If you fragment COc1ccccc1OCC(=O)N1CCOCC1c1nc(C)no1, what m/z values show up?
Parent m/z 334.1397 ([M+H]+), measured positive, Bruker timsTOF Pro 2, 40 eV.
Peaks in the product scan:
182.093 = 0.028 = C8H12N3O2+
141.066 = 0.032 = C6H9N2O2+
137.060 = 0.239 = C8H9O2+
127.064 = 0.141 = C6H9NO2+
122.037 = 1.000
121.029 = 0.094 = C7H5O2+
109.066 = 0.064 = C7H9O+
107.050 = 0.026 = C7H7O+
98.061 = 0.095 = C5H8NO+
86.061 = 0.084 = C4H8NO+
85.053 = 0.021 = C4H7NO+
77.039 = 0.048 = C6H5+
69.046 = 0.024 = C3H5N2+
CCS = 176.7
